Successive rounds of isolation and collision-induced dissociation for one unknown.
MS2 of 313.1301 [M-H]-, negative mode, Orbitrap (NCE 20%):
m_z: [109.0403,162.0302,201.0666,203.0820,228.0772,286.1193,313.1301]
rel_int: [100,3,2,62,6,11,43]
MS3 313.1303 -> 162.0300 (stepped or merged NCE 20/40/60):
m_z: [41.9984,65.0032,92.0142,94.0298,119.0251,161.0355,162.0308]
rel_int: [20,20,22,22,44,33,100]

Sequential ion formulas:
C16H17N4O3- -(C9H13NO)-> C7H4N3O2-
Question: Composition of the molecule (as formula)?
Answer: C16H18N4O3
Question: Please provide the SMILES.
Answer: O=C(c1cncc(O)c1)N1CCCCC1c1noc(C2CC2)n1
